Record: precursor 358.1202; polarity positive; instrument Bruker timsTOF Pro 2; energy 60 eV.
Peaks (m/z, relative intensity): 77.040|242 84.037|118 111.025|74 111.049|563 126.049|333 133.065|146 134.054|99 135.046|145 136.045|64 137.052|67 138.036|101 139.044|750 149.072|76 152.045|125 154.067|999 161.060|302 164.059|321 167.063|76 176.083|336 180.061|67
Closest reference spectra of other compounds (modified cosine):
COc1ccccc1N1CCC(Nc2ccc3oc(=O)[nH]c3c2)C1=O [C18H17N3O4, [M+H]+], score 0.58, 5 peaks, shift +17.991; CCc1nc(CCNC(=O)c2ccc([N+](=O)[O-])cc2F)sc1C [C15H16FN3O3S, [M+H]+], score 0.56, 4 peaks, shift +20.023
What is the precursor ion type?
[M+H]+
Anyone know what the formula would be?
C18H16FN3O4
Fragment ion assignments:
154.067 C8H9FNO+, 139.044 C7H6FNO+, 138.036 C7H5FNO+, 111.049 C6H6FN+, 84.037 C5H5F+
Candidate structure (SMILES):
c12ccccc1OCC(c1nc(CNc3cc(OC)ccc3F)no1)O2
